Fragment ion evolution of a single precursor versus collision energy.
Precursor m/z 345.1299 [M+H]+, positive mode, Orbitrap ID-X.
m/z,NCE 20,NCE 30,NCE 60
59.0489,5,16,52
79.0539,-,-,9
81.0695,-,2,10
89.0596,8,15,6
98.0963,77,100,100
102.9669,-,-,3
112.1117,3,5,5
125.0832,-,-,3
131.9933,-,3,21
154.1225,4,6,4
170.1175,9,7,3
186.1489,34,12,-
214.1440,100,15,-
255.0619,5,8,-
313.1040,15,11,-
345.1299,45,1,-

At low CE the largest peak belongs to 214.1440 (C11H20NO3+); by high CE, 98.0963 (C6H12N+) is largest.
Product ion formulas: 313.1040 C14H21N2O2S2+; 214.1440 C11H20NO3+; 186.1489 C10H20NO2+; 131.9933 C4H6NS2+; 98.0963 C6H12N+; 89.0596 C4H9O2+; 59.0489 C3H7O+
Suggest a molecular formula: C15H24N2O3S2
Molecular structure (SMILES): COCC(OC)C(=O)N1CCC(CSc2nc(C)cs2)CC1
